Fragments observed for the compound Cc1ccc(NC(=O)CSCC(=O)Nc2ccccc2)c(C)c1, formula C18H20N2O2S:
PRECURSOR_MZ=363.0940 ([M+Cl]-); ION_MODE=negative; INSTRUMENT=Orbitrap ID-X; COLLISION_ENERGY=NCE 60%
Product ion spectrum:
88.0397(38)
92.0499(100)
120.0812(33)
131.0369(30)
136.0217(35)
146.0601(29)
158.0602(80)
164.0166(38)
